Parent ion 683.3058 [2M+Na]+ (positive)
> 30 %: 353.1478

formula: C18H22N2O4
instrument: Bruker timsTOF Pro 2
collision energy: 20 eV
ccs: 255.2
